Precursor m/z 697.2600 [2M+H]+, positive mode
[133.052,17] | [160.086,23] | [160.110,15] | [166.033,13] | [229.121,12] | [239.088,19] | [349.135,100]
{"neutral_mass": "348.1256", "formula": "C16H20N4O3S", "smiles": "C1CC1NS(=O)(=O)c1cccc(NCc2noc(C3CC3)n2)c1C", "name": "N-cyclopropyl-3-{[(5-cyclopropyl-1,2,4-oxadiazol-3-yl)methyl]amino}-2-methylbenzene-1-sulfonamide", "instrument": "Bruker timsTOF Pro 2", "collision_energy": "20/40/60 eV combined", "ccs": "250.1"}
